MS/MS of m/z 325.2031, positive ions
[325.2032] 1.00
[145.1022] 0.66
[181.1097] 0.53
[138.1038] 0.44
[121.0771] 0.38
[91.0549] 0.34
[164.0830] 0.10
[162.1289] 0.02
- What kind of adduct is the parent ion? [M+H]+
- Molecular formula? C19H24N4O
- MS2 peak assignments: 181.1097 C8H13N4O+, 164.0830 C8H10N3O+, 145.1022 C11H13+, 138.1038 C7H12N3+, 121.0771 C7H9N2+, 91.0549 C7H7+
- What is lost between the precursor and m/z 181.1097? C11H12
- Inferred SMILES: C1(NC(=O)NC(c2ccccc2)C2CCC2)CCc2[nH]ncc2C1
- Which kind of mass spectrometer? Bruker timsTOF Pro 2
- CE: 20 eV
- Collision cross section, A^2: 180.3
